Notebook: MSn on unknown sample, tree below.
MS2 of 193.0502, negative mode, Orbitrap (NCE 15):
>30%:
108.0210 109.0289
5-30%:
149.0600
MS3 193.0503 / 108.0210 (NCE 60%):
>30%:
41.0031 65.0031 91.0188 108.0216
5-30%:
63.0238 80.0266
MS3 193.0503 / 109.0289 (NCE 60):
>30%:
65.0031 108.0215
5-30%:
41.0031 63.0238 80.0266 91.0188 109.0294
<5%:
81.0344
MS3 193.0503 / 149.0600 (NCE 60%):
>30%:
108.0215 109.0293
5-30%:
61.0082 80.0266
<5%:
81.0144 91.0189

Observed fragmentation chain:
C10H9O4-, minus C4H5O2 gives C6H4O2-
C10H9O4-, minus C4H4O2 gives C6H5O2-
C10H9O4-, minus CO2 gives C9H9O2-
1. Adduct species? [M-H]-
2. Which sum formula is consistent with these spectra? C10H10O4
3. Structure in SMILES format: O=C(O)CC1COc2ccccc2O1
